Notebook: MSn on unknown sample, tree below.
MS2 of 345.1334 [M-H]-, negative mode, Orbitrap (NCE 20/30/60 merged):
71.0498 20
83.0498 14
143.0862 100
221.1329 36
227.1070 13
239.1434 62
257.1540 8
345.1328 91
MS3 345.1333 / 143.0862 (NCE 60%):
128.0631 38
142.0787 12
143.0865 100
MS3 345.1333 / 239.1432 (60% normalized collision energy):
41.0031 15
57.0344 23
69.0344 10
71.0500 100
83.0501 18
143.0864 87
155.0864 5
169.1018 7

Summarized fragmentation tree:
C19H21O6-, minus C8H10O6 gives C11H11-
C19H21O6-, minus C2H2O5 gives C17H19O-
{"formula": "C19H22O6", "smiles": "C=C1CC23CC1(O)CCC2C12C=CC(O)C(C)(C(=O)O1)C2C3C(=O)O", "name": "Gibberellins", "reported_from": "Prunus persica, Prunus davidiana, Prunus cerasus and 22 more"}
